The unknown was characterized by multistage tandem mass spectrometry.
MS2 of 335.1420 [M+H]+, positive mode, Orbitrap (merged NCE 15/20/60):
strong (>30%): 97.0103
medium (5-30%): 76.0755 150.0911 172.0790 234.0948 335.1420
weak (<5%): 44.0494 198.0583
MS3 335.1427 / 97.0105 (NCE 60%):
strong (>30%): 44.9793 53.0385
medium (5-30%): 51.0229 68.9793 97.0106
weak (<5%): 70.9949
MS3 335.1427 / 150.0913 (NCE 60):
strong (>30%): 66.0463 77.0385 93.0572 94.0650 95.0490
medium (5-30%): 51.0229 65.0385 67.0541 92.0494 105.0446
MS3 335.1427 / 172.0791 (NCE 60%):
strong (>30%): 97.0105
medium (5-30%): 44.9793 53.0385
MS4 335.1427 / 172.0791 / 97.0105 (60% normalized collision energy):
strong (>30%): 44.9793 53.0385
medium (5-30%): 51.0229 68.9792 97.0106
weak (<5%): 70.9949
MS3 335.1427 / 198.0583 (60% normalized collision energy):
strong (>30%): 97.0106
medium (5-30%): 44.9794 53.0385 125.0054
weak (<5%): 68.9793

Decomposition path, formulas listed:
C17H23N2O3S+, minus C12H18N2O3 gives C5H5S+
C17H23N2O3S+, minus C9H9NO2 gives C8H14NOS+, minus C3H9NO gives C5H5S+
C17H23N2O3S+, minus C8H11NO gives C9H12NO2S+
Which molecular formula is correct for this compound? C17H22N2O3S. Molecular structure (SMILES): CCOc1ccccc1NC(=O)N(CCOC)Cc1ccsc1.
